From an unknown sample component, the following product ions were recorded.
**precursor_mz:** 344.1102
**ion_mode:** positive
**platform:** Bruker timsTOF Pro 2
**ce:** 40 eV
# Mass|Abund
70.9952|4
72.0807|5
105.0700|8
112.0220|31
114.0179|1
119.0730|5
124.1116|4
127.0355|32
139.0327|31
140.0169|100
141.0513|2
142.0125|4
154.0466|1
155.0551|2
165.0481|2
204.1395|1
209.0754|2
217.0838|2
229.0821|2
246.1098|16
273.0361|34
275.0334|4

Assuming [M+H]+, subtracting the adduct gives 344.1102 - 1.0073 = 343.1029 Da for the neutral.
formula_candidates=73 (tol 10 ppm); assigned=C14H21N3O3S2; error=+1.4 ppm; rdbe=6
Which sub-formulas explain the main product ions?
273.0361 C10H13N2O3S2+, loss of pyrrolidine (C4H9N)
140.0169 C6H6NOS+, loss of C8H16N2O2S
139.0327 C6H7N2S+, loss of C8H15NO3S
124.1116 C8H14N+, loss of C6H8N2O3S2
119.0730 C8H9N+, loss of C6H13N2O3S2
112.0220 C5H6NS+, loss of C9H16N2O3S
105.0700 C8H9+, loss of C6H13N3O3S2
72.0807 C4H10N+, loss of C10H12N2O3S2
70.9952 C3H3S+, loss of C11H19N3O3S
Portions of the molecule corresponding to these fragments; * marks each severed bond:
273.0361 *C1CS(=O)(=O)CC1NC(=O)c1sc(C)nc1C
140.0169 *C(=O)c1sc(C)nc1C
112.0220 *c1sc(C)nc1C
72.0807 *N1CCCC1
Annotation: O=S1(=O)CC(NC(=O)c2sc(C)nc2C)C(N2CCCC2)C1, C14H21N3O3S2
